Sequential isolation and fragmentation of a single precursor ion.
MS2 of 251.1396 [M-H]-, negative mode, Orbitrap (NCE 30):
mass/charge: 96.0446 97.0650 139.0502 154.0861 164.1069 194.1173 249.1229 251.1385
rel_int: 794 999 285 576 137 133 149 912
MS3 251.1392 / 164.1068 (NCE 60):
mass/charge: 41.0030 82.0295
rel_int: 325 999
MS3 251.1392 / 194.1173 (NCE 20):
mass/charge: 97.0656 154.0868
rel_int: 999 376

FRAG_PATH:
C13H19N2O3-, minus C2H3NO gives C11H16NO2-
FORMULA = C13H20N2O3
SMILES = Cc1noc(C)c1C(=O)NCC1(CO)CCCC1
